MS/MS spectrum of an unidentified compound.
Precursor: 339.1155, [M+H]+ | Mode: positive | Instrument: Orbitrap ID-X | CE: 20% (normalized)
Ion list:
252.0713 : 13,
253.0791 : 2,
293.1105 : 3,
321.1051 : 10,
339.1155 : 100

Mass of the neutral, [M+H]+ basis: 339.1155 - 1.0073 = 338.1082 Da
Of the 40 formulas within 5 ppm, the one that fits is C19H18N2O2S (-2.0 ppm, RDBE 12).
Sub-formulas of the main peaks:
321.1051 C19H17N2OS+, loss of water (H2O)
252.0713 C15H12N2S+, loss of C4H7O2
Fragments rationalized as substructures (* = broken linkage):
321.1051 *C(=O)C(CC)Sc1nc(-c2ccccc2)c(-c2ccccc2)[nH]1
252.0713 *Sc1nc(-c2ccccc2)c(-c2ccccc2)[nH]1
Conclusion: 2-[(4,5-diphenyl-1H-imidazol-2-yl)sulfanyl]butanoic acid, C19H18N2O2S, c1(SC(CC)C(=O)O)nc(-c2ccccc2)c(-c2ccccc2)[nH]1.
Note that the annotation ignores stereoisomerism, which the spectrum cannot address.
